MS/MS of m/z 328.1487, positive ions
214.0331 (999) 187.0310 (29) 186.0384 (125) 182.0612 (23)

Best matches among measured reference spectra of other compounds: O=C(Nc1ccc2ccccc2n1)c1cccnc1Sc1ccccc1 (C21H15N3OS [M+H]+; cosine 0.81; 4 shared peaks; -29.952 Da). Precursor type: [M+H]+. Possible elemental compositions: C18H21N3OS (+2.7 ppm), C13H21F4N3S (+6.7 ppm), C11H18FN9S (+7.4 ppm); 42 CHNOPSFCl formulas within 10 ppm. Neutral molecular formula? C18H21N3OS. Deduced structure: c1(C(=O)N2CCCN(C)CC2)cccnc1Sc1ccccc1. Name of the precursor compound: 1-methyl-4-[2-(phenylsulfanyl)pyridine-3-carbonyl]-1,4-diazepane. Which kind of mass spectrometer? Bruker timsTOF Pro 2. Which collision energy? 40 eV. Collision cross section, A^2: 173.7.
